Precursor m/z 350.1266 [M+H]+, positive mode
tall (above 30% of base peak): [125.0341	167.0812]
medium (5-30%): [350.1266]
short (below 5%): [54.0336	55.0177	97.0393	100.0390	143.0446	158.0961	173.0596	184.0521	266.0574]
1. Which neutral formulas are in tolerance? C17H20ClN3O3 (0.0 ppm), C11H21F2NO9 (+2.5 ppm), C13H18F3N5OS (+2.6 ppm), C15H25ClNO4P (-4.7 ppm); 35 CHNOPSFCl formulas within 5 ppm
2. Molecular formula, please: C17H20ClN3O3
3. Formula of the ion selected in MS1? C17H21ClN3O3+
4. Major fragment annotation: 167.0812 C8H11N2O2+, 125.0341 C5H5N2O2+, 100.0390 C4H6NO2+, 54.0336 C3H4N+
5. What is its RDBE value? 9
6. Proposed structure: CC1CN(C(=O)CCc2nc(C(C)C)no2)c2cccc(Cl)c2O1
7. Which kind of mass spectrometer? Orbitrap ID-X
8. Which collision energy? NCE 20%
